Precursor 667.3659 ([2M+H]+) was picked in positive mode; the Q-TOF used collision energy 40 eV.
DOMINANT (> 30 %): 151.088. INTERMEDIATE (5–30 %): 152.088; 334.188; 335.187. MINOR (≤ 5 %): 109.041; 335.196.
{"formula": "C16H23N5O3", "precursor_ion": "C32H47N10O6+", "smiles": "Cc1noc(C2C(C)OCCN2C(=O)c2cnn(C(C)C)c2C)n1"}
